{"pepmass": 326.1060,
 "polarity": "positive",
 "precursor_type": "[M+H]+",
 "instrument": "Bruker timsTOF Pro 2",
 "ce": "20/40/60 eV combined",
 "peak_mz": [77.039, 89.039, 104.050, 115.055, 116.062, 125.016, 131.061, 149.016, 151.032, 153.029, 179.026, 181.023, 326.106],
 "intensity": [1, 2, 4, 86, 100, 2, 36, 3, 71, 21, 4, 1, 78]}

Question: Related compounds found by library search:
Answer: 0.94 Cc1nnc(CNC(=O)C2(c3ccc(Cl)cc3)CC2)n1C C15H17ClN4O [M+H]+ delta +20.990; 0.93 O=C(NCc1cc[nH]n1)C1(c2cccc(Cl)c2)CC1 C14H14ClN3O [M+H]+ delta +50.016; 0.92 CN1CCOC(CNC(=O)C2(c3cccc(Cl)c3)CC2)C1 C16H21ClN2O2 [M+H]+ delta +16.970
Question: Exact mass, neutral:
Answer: 325.0982
Question: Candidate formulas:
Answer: C9H18F3NO8 (+0.8 ppm), C18H16ClN3O (+1.6 ppm), C13H21F2NO2S2 (+1.7 ppm), C17H16N3O2P (+2.2 ppm), C8H14ClF2N9O (+2.9 ppm); 58 CHNOPSFCl formulas within 10 ppm
Question: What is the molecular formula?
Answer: C18H16ClN3O
Question: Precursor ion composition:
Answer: C18H17ClN3O+
Question: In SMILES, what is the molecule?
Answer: O=C(NCc1nc2ccccc2[nH]1)C1(c2ccc(Cl)cc2)CC1
